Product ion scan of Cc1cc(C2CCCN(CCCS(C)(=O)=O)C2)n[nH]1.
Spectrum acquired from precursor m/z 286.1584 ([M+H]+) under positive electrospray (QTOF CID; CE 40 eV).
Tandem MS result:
{"mz_array": [95.0603, 109.0760, 110.0964, 121.0318, 121.0752, 122.0859, 135.0921, 147.0929, 149.1078, 163.1114, 164.1187, 178.1342, 190.0903, 204.1499, 206.1649, 286.1587], "intensity_array": [14, 8, 6, 63, 3, 3, 12, 3, 30, 3, 16, 100, 26, 3, 15, 16], "ann": ["C5H7N2+", "C6H9N2+", "C7H12N+", "C4H9O2S+", "C7H9N2+", "", "C8H11N2+", "C9H11N2+", "C9H13N2+", "", "C9H14N3+", "C10H16N3+", "C8H16NO2S+", "C12H18N3+", "C12H20N3+", "C13H24N3O2S+"]}
Ion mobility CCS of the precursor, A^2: 165.4
